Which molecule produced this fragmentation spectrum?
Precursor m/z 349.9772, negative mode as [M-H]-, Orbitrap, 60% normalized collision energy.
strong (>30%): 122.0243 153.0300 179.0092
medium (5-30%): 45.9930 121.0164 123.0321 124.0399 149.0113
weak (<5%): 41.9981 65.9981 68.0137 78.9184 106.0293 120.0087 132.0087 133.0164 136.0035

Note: [M-H]- assumed; M = 349.9772 + 1.0073 = 350.9845 Da.
The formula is C13H10BrN3O4 (-2.8 ppm, RDBE 10).
Breaking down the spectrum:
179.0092 C7H3N2O4-, loss of C6H6BrN
153.0300 C6H5N2O3-, loss of C7H4BrNO
149.0113 C7H3NO3-, loss of C6H6BrN2O
122.0243 C6H4NO2-, loss of C7H5BrN2O2
45.9930 NO2-, loss of C13H9BrN2O2
Which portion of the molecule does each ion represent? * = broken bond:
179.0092 *C(=O)Nc1ccc([N+](=O)[O-])cc1O
153.0300 *Nc1ccc([N+](=O)[O-])cc1O
122.0243 *c1ccc([N+](*)=O)cc1O
The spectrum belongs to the C13H10BrN3O4 compound O=C(Nc1ccc([N+](=O)[O-])cc1O)Nc1ccccc1Br.
Compound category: Benzenoids > Phenols > Nitrophenols
